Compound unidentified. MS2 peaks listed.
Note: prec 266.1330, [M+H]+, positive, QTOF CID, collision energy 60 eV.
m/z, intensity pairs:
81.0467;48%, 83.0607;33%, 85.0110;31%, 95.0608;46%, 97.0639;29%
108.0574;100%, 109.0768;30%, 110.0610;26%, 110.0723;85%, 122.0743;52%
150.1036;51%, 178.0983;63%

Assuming [M+H]+, what neutral mass results? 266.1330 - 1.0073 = 265.1257 Da.
Within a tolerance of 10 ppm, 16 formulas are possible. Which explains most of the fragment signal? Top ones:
C10H20FN3O2S -1.1 ppm, 81%
C13H19N3OS +3.2 ppm, 92%
C10H17F2N3O3 +7.3 ppm, 81%
C13H19N3OS was retained as the molecular formula: +3.2 ppm, RDBE 6, best fragment agreement.
Product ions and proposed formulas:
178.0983 C9H12N3O+, loss of C4H8S
150.1036 C8H12N3+, loss of C5H8OS
110.0723 C5H8N3+, loss of C8H12OS
109.0768 C6H9N2+, loss of C7H11NOS
95.0608 C5H7N2+, loss of C8H13NOS
85.0110 C4H5S+, loss of C9H15N3O
83.0607 C4H7N2+, loss of C9H13NOS
Possible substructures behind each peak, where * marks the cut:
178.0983 *C1CCCN(c2cnn(C)c2)C1=O
110.0723 *CN(*)c1cnn(C)c1
85.0110 *SCC(=C)C
83.0607 *c1cnn(C)c1
Formula C13H19N3OS - structure C=C(C)CSC1CCCN(c2cnn(C)c2)C1=O.
